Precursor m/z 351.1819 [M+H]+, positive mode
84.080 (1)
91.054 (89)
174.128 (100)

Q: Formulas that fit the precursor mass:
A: C14H27ClF4N2O (-0.5 ppm), C20H22N4O2 (+1.0 ppm), C16H27FO7 (+1.5 ppm), C15H22F4N4O (+4.7 ppm), C14H26F4O5 (+8.5 ppm); 47 CHNOPSFCl formulas within 10 ppm
Q: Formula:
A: C20H22N4O2
Q: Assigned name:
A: 4-[5-(1-benzylpiperidin-2-yl)-1,2,4-oxadiazol-3-yl]-2-methoxypyridine
Q: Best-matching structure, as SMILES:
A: c1cccc(CN2CCCCC2c2nc(-c3ccnc(OC)c3)no2)c1
Q: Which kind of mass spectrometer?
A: Bruker timsTOF Pro 2
Q: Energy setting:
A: 40 eV
Q: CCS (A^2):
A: 189.5
